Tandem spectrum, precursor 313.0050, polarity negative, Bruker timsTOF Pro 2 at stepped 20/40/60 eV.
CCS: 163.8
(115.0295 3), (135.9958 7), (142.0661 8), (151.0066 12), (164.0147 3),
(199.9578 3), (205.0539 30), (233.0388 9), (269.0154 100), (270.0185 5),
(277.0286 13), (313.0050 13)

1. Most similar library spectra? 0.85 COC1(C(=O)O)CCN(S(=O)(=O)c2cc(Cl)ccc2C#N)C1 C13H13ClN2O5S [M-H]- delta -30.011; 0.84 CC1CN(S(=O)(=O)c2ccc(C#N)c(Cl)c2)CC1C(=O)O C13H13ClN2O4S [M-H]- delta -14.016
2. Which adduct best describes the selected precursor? [M-H]-
3. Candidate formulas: C8H9F3N4O2S2 (+1.2 ppm), C12H11ClN2O4S (-1.7 ppm), C9H5F2N6O3P (-1.9 ppm), C7H13F3O6S2 (+5.5 ppm), C8H7ClN8O2S (+6.9 ppm); 93 CHNOPSFCl formulas within 10 ppm
4. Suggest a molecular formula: C12H11ClN2O4S
5. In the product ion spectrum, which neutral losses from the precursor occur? ClH (hydrogen chloride) to 277.0286; CO2 (carbon dioxide) to 269.0154
6. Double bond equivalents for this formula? 8
7. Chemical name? 1-(2-chloro-4-cyanobenzenesulfonyl)pyrrolidine-3-carboxylic acid
8. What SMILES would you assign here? N#Cc1ccc(S(=O)(=O)N2CCC(C(=O)O)C2)c(Cl)c1
